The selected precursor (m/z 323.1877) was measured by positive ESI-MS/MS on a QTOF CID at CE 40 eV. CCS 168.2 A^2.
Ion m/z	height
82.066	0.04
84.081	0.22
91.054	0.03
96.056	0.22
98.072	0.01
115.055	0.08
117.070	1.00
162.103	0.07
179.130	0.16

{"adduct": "[M+H]+", "formula": "C19H22N4O", "precursor_ion": "C19H23N4O+", "name": "N-[1-(2,3-dihydro-1H-indene-1-carbonyl)piperidin-4-yl]pyridazin-3-amine", "smiles": "N1(C(=O)C2CCc3ccccc32)CCC(Nc2cccnn2)CC1"}
